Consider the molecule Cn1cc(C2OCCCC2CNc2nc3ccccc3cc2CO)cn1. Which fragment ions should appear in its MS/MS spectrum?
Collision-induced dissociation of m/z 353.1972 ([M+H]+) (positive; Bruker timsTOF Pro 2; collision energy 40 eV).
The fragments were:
high [>30%]: [142.0658 [C10H8N+]]
mid [5-30%]: [167.1184 [C9H15N2O+], 169.0764 [C11H9N2+], 187.0871 [C11H11N2O+]]
low [<5%]: [115.0548, 135.0922 [C8H11N2+], 160.0763 [C10H10NO+]]
Ion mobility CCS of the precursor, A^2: 185.1
